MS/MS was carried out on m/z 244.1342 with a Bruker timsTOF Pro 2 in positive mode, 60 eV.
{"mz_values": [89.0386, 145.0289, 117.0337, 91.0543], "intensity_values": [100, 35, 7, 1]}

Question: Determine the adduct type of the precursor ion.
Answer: [M+H]+
Question: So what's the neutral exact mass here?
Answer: 243.1259
Question: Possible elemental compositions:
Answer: C7H19ClFN5O (+2.9 ppm), C6H19FN5O2P (+3.6 ppm), C15H17NO2 (+4.1 ppm); 10 CHNOPSFCl formulas within 10 ppm
Question: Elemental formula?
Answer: C15H17NO2
Question: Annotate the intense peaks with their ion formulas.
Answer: 145.0289 C9H5O2+, 117.0337 C8H5O+, 89.0386 C7H5+
Question: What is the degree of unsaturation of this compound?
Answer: 8
Question: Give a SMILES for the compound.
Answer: C(=O)(NC1CC1C(C)C)c1coc2ccccc12
